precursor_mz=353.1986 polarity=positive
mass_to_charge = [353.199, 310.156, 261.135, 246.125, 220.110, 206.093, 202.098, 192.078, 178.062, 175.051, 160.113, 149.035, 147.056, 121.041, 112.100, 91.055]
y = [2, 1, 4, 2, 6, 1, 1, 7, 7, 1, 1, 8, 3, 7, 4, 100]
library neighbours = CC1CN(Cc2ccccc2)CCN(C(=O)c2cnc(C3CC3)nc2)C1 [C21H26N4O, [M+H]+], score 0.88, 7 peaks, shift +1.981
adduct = [M+H]+
formula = C20H24N4O2
diagnostic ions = 91.055 = benzyl/tropylium
groups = amide, tertiary amine, benzene ring, pyridine
smiles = CC1CN(Cc2ccccc2)CCN(C(=O)c2cccc(C(N)=O)n2)C1
instrument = Bruker timsTOF Pro 2
collision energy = 40 eV
